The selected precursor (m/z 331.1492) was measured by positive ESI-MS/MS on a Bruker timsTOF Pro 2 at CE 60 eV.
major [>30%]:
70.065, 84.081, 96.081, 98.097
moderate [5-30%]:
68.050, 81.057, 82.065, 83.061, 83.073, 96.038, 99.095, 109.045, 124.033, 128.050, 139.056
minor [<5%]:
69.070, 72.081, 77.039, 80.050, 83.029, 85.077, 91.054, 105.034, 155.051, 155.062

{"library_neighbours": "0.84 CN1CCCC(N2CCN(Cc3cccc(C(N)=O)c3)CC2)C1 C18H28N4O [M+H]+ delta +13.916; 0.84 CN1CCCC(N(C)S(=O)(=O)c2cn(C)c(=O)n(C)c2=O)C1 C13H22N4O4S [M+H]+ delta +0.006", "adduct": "[M+H]+", "formula": "C15H23FN2O3S", "smiles": "COc1ccc(S(=O)(=O)N(C)C2CCCN(C)C2)c(C)c1F"}
